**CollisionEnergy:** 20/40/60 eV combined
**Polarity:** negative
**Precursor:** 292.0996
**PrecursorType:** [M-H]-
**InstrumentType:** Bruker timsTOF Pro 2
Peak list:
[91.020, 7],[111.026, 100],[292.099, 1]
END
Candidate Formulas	C15H16FNO4 (+1.8 ppm), C9H18F3NO6 (-6.0 ppm), C12H16N5O2P (+9.3 ppm); 29 CHNOPSFCl formulas within 10 ppm
Formula	C15H16FNO4
Fragments	111.026 C6H4FO-
Smiles	O=C(O)C1(C(=O)N2CCC(Oc3ccc(F)cc3)C2)CC1
